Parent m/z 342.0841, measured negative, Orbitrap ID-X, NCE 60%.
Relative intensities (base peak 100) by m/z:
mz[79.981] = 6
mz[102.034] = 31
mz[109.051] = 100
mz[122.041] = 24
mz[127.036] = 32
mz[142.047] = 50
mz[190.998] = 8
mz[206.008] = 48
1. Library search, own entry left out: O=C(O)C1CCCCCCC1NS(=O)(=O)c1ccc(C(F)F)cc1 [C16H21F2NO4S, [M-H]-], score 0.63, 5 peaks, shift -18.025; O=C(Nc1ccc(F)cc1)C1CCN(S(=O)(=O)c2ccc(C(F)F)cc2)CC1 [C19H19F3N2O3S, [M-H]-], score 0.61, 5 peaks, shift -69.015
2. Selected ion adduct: [M-H]-
3. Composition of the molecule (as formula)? C13H15F2N5O2S
4. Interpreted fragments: 127.036 C7H5F2-; 109.051 C4H5N4-; 79.981 H2NO2S-
5. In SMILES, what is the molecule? O=S(=O)(c1cccc(C(F)F)c1)N1CCN(c2ncn[nH]2)CC1
